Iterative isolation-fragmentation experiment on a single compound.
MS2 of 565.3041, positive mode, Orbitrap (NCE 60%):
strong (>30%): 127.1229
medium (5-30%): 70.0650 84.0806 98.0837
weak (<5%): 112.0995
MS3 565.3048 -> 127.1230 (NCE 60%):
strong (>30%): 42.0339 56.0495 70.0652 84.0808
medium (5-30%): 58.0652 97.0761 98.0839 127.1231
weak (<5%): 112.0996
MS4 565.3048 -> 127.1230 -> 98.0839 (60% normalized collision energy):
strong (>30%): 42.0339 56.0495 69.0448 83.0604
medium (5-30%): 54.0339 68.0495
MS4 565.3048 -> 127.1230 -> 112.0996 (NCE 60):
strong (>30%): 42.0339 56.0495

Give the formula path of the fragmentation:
C32H37N8O2+ -(C25H22N6O2)-> C7H15N2+ -(C2H5)-> C5H10N2+
C32H37N8O2+ -(C25H22N6O2)-> C7H15N2+ -(CH3)-> C6H12N2+
Determine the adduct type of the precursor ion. [M+H]+
Deduce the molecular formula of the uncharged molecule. C32H36N8O2
In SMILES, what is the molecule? Cc1cccc(Cn2nc(C3CC3)c3c(NC(=O)c4cnc5cc(OCCN6CCN(C)CC6)ccn45)cccc32)n1
